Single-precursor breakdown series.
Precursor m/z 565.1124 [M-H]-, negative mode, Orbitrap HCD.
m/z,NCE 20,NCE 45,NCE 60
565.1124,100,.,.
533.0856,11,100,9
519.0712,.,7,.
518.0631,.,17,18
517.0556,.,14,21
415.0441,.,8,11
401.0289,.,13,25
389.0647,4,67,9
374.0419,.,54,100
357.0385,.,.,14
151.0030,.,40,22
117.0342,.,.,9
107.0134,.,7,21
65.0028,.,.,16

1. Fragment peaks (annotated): 533.0856 C31H17O9-, 518.0631 C30H14O9-, 517.0556 C30H13O9-, 415.0441 C23H11O8-, 151.0030 C7H3O4-
2. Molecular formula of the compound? C32H22O10
3. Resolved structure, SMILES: O=c1cc(-c2ccc(OC)cc2)oc2c(-c3cc(-c4cc(=O)c5c(O)cc(O)cc5o4)ccc3OC)c(O)cc(O)c12
4. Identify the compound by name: Isoginkgetin
